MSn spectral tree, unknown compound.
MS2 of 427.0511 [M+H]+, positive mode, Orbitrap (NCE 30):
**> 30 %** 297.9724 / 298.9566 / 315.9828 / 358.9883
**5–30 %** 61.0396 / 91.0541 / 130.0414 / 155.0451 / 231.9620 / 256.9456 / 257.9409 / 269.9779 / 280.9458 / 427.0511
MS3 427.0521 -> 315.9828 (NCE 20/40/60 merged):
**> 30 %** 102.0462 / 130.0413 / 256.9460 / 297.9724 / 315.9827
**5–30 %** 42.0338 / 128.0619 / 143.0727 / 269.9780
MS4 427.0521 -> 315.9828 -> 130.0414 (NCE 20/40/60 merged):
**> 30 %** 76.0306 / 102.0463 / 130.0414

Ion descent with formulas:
C17H20IN2O3+ -(C6H9NO)-> C11H11INO2+
1. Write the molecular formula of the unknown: C17H19IN2O3
2. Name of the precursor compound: cyclopentyl 4-(3-iodophenyl)-6-methyl-2-oxo-1,2,3,4-tetrahydropyrimidine-5-carboxylate
3. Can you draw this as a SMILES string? CC1=C(C(=O)OC2CCCC2)C(c2cccc(I)c2)NC(=O)N1
